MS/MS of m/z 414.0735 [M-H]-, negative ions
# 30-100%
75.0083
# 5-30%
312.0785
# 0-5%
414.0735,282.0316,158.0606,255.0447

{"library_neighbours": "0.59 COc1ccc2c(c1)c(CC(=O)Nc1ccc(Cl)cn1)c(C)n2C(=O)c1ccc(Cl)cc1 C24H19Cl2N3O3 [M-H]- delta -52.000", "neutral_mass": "415.0823", "candidate_formulas": "C10H20ClF2N3O10 (+0.6 ppm), C23H17N3OS2 (-1.3 ppm), C24H18NO2PS (+2.9 ppm), C21H18ClNO6 (-3.6 ppm); 117 CHNOPSFCl formulas within 5 ppm", "formula": "C21H18ClNO6", "precursor_ion": "C21H17ClNO6-", "fragments": "312.0785 C18H15ClNO2-, 282.0316 C16H9ClNO2-, 75.0083 C2H3O3-", "smiles": "COc1ccc2c(c1)c(CC(=O)OCC(=O)O)c(C)n2C(=O)c1ccc(Cl)cc1", "name": "acemetacin", "instrument": "Orbitrap ID-X", "collision_energy": "merged NCE 15/20/60"}
